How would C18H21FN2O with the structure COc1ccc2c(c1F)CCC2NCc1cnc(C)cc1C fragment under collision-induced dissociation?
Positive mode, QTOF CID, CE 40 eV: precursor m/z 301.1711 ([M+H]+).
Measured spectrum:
77.0391 3 C6H5+
91.0547 2 C7H7+
107.0734 8 C7H9N+
109.0452 5 C7H6F+
120.0812 100 C8H10N+
122.0968 13 C8H12N+
165.0709 22 C10H10FO+
180.0823 5 C10H11FNO+
CCS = 164.6
